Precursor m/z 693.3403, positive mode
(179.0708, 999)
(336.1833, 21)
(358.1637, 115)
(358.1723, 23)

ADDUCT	[2M+Na]+
NEUTRAL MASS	335.1746
FORMULA	C19H21N5O
SMILES	Cc1cc(C(=O)N2CCC(c3nncn3C)CC2)nc2ccccc12
INSTRUMENT	Bruker timsTOF Pro 2
COLLISION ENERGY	40 eV
CCS	257.9
